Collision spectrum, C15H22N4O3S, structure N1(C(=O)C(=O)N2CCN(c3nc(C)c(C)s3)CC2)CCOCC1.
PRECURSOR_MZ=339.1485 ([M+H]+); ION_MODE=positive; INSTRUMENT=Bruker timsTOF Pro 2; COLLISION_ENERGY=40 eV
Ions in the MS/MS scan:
70.030  4, 87.027  2, 114.056  24, 128.054  6, 153.049  3, 154.056  6, 155.065  20, 168.071  3, 181.080  7, 182.076  8, 185.093  2, 211.108  5, 224.086  100, 339.150  29.
Collision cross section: 174.0
